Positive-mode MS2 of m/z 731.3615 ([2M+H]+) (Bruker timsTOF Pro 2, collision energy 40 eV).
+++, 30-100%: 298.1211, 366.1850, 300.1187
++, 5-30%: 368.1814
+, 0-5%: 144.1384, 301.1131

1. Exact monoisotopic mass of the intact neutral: 365.1758
2. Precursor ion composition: C40H57Cl2N2O6+
3. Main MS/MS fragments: 298.1211 C15H21ClNO3+; 144.1384 C8H18NO+
4. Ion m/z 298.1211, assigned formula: C15H21ClNO3+
5. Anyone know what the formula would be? C20H28ClNO3
6. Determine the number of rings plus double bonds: 7
7. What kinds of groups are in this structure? amide; alcohol; benzene ring; pyrrolidine; aryl chloride
8. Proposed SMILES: CCCC1(CO)CCN(C(=O)c2cc(Cl)ccc2OC2CCCC2)C1
